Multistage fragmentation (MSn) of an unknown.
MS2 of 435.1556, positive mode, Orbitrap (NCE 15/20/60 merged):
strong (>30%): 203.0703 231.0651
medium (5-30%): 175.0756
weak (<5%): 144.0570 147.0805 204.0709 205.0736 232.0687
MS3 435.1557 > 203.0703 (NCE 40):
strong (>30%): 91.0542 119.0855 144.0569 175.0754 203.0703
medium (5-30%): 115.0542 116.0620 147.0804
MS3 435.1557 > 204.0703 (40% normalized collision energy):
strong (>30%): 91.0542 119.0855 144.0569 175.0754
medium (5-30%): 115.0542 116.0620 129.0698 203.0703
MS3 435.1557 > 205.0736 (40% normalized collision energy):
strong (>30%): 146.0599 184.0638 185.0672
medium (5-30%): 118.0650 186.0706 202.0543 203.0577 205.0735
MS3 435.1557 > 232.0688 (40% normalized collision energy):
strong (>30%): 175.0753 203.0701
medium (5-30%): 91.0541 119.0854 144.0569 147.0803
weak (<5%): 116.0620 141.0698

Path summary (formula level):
C24H23N2O6+ -(C12H12N2O3)-> C12H11O3+
C24H23N2O6+ -(C13H12NO3)-> C11H11NO3+
{"adduct": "[M+H]+", "formula": "C24H22N2O6", "smiles": "Cc1cc(O)c2c(C)c(CC(=O)NC(Cc3c[nH]c4ccccc34)C(=O)O)c(=O)oc2c1"}
